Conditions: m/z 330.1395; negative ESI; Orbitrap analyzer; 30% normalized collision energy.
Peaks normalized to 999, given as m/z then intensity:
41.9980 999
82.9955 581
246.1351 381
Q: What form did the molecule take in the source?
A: [M-H]-
Q: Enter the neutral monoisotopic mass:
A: 331.1467
Q: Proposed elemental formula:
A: C16H21N5OS
Q: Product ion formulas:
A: 246.1351 C12H16N5O-; 82.9955 C4H3S-; 41.9980 CNO-
Q: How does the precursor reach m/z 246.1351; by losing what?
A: C4H4S
Q: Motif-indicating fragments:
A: 41.9980 = cyanate
Q: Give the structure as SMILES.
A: Cc1nc(NCCNC(=O)c2cccs2)cc(N2CCCC2)n1
